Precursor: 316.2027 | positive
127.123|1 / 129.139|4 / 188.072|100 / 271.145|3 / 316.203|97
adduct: [M+H]+
formula: C18H25N3O2
rdbe: 8
smiles: CN(C)C1CCN(C(=O)c2ccc3c(c2)C(C)(C)C(=O)N3)CC1
instrument: Bruker timsTOF Pro 2
collision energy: 20 eV
ccs: 182.3
